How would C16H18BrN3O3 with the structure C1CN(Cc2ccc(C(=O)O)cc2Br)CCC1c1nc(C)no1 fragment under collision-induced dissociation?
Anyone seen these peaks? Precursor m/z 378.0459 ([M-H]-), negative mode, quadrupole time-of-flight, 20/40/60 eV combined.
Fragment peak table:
|M/Z|Relative|
|:---|:---|
|78.9197|83|
|195.9767|29|
|254.1293|3|
|334.0564|28|
|378.0464|100|
CCS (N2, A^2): 193.3
